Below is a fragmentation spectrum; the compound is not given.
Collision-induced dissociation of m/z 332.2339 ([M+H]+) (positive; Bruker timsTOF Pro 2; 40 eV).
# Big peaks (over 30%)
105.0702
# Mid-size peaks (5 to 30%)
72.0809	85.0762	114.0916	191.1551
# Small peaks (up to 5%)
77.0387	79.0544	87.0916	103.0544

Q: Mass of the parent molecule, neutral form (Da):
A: 331.2260
Q: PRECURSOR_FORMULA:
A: C19H30N3O2+
Q: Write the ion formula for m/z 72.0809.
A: C4H10N+
Q: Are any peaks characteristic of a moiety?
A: 77.0387 = phenyl; 72.0809 = valine immonium
Q: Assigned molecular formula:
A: C19H29N3O2
Q: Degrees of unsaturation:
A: 7
Q: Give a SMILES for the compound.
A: c1ccc(C)c(CN2CCN(C(=O)C(NC(C)=O)C(C)C)CC2)c1
